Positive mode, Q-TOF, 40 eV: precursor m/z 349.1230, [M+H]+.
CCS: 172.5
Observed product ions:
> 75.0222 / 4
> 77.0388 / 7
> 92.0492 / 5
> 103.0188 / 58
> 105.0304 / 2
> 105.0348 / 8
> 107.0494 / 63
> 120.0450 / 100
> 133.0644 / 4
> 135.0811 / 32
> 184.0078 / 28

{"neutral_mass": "348.1144", "precursor_ion": "C17H21N2O4S+", "fragments": "184.0078 C7H6NO3S+, 135.0811 C9H11O+, 120.0450 C7H6NO+, 107.0494 C7H7O+, 103.0188 C7H3O+", "diagnostic_ions": "107.0494 = hydroxybenzyl; 105.0348 = benzoyl; 77.0388 = phenyl", "formula": "C17H20N2O4S", "rdbe": "9", "groups": "amide; sulfonamide; benzene ring", "smiles": "CCOc1ccc(CN(C)S(=O)(=O)c2ccc(C(N)=O)cc2)cc1"}
